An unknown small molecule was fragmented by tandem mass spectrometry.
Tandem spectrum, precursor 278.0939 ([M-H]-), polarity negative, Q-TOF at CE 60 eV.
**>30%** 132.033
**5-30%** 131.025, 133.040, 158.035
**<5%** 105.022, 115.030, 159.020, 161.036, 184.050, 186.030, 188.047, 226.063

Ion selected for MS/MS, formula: C13H13FN3O3-. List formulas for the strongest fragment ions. 158.035 C8H4N3O-; 132.033 C7H4N2O-; 131.025 C7H3N2O-. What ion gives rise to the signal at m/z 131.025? C7H3N2O-. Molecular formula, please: C13H14FN3O3. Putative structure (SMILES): C1(CO)CC(F)CN1C(=O)c1ccc2[nH]c(=O)[nH]c2c1.
